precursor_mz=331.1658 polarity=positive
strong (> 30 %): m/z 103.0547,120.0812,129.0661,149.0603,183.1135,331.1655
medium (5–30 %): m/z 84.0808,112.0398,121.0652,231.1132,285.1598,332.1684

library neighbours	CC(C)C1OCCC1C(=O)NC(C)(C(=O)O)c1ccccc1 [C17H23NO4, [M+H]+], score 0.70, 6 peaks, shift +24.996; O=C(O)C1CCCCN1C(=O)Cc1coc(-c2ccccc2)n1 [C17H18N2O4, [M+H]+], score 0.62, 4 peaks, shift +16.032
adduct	[M+H]+
candidate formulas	C9H24FN6O4P (+1.4 ppm), C18H22N2O4 (+1.7 ppm), C10H26N4O6S (+3.7 ppm), C12H23N6O3P (+4.8 ppm), C13H22F4N2O3 (+5.7 ppm); 48 CHNOPSFCl formulas within 10 ppm
formula	C18H22N2O4
smiles	CC(NC(=O)C1CC(=O)N(CC2CC2)C1)(C(=O)O)c1ccccc1
name	2-{[1-(cyclopropylmethyl)-5-oxopyrrolidin-3-yl]formamido}-2-phenylpropanoic acid
instrument	Bruker timsTOF Pro 2
collision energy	20/40/60 eV combined
ccs	180.9
